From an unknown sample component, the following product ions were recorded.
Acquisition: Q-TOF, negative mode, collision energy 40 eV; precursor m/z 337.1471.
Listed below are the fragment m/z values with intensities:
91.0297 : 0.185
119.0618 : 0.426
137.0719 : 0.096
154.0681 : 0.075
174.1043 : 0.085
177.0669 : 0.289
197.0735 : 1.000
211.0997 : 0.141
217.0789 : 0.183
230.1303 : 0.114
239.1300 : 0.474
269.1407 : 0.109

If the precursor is [M-H]-, then M = 337.1471 + 1.0073 = 338.1544 Da.
49 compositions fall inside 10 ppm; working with C16H20F2N4O2 (-3.1 ppm; RDBE 8).
Explaining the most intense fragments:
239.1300 C14H15N4-, loss of C2H4F2O2
197.0735 C9H10FN2O2-, loss of C7H9FN2
177.0669 C9H9N2O2-, loss of C7H10F2N2
119.0618 C7H7N2-, loss of C9H12F2N2O2
91.0297 C5H3N2-, loss of C11H16F2N2O2
Proposed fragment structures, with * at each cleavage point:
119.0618 *c1ccnc(C2CC2)n1
Here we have (2S)-1-(2-cyclopropylpyrimidine-4-carbonyl)-N-(2,2-difluoroethyl)piperidine-2-carboxamide, C16H20F2N4O2, whose SMILES is O=C(NCC(F)F)C1CCCCN1C(=O)c1ccnc(C2CC2)n1.
Isomers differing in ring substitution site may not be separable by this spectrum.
